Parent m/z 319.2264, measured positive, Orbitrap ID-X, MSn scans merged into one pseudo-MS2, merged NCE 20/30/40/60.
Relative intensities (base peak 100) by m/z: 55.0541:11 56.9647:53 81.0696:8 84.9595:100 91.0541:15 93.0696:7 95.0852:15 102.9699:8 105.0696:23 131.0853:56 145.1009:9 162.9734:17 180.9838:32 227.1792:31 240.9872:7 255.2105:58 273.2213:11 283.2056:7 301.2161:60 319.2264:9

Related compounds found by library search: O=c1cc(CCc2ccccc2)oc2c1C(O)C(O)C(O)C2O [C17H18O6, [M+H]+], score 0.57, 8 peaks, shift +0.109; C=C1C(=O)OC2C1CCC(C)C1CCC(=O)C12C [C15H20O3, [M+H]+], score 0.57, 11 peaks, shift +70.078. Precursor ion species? [M+H]+. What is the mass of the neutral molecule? 318.2195. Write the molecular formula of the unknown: C20H30O3. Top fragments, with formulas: 301.2161 C20H29O2+; 255.2105 C19H27+; 131.0853 C10H11+. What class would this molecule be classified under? Lipids and lipid-like molecules > Prenol lipids. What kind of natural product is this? Terpenoids; Diterpenoids. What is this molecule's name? Tripterifordin. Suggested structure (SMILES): C1CC2(C)C(=O)OCC3(C1)C1CCC4CC1(CCC23)CC4(C)O. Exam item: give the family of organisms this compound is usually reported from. Celastraceae.
